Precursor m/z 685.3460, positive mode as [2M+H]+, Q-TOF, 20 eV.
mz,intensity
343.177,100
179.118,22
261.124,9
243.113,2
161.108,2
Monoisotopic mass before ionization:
342.1692
Write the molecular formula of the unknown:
C18H22N4O3
What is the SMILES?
Cn1cc(C(NC(=O)c2ccc(C(N)=O)cc2)C2(CO)CCC2)cn1
